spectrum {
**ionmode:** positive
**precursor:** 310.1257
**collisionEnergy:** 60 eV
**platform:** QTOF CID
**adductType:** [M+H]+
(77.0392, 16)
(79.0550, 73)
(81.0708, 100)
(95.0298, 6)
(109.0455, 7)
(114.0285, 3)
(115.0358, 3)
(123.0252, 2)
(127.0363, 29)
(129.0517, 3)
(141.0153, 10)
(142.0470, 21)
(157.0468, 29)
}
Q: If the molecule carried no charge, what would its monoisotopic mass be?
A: 309.1176
Q: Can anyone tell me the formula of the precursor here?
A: C16H18F2NO3+
Q: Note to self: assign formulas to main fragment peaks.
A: 157.0468 C8H7F2O+, 142.0470 C7H6F2N+, 141.0153 C7H3F2O+, 127.0363 C7H5F2+, 81.0708 C6H9+
Q: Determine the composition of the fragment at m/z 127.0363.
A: C7H5F2+
Q: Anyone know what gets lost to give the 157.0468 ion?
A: C8H11NO2
Q: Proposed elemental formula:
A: C16H17F2NO3
Q: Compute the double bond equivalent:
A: 8
Q: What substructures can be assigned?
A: ester, amide, methoxy, benzene ring, aryl fluoride
Q: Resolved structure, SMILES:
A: COC(=O)C(NC(=O)C1CC=CCC1)c1cc(F)ccc1F
Q: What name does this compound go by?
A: methyl 2-[(cyclohex-3-en-1-yl)formamido]-2-(2,5-difluorophenyl)acetate
